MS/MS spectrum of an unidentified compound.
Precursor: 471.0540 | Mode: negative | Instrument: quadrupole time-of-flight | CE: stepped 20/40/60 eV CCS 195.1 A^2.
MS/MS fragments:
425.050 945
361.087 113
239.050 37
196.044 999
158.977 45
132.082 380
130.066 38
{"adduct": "[M+HCOO]-", "formula": "C19H20Cl2N2O3S", "groups": "urea, benzene ring, aryl chloride", "smiles": "CC(Cc1ccc(Cl)cc1Cl)NC(=O)N1CCS(=O)(=O)c2ccccc2C1"}
